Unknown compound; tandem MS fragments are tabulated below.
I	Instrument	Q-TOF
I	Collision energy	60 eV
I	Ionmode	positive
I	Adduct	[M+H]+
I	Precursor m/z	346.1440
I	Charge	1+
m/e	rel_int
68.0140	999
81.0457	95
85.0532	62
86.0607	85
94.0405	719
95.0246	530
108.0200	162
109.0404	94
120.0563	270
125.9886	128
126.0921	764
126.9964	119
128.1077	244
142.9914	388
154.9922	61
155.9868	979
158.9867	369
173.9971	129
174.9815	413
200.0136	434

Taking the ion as [M+H]+, the neutral mass is 346.1440 - 1.0073 = 345.1367 Da.
Mass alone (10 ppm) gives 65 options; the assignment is C14H23N3O5S, error +2.6 ppm, RDBE 5.
Can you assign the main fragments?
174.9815 C4H3N2O4S+, loss of C10H21NO
158.9867 C4H3N2O3S+, loss of C10H21NO2
155.9868 C4H2N3O2S+, loss of C10H22O3
142.9914 C4H3N2O2S+, loss of C10H21NO3
128.1077 C7H14NO+, loss of C7H10N2O4S
126.0921 C7H12NO+, loss of C7H12N2O4S
95.0246 C4H3N2O+, loss of C10H21NO4S
Fragment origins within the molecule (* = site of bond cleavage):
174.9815 *OC(=O)c1cn[nH]c1S(*)(=O)=O
158.9867 *C(=O)c1cn[nH]c1S(*)(=O)=O
95.0246 *C(=O)c1cn[nH]c1*
The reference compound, CCOC(=O)c1cn[nH]c1S(=O)(=O)N1CCOC(C(C)(C)C)C1, has the formula C14H23N3O5S.
